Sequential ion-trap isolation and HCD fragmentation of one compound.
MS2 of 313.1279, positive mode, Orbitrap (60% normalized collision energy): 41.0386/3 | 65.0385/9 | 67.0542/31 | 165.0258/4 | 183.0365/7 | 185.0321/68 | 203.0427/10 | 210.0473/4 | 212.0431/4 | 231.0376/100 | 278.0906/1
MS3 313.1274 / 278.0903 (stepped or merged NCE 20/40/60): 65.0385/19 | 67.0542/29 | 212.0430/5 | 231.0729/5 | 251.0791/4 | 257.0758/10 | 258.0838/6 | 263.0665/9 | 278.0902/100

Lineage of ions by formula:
C14H16F3N4O+, minus H5NO gives C14H11F3N3+
Q: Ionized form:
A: [M+H]+
Q: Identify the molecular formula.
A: C14H15F3N4O
Q: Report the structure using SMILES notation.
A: NC(CNC(=O)c1cccn2cc(C(F)(F)F)nc12)C1CC1
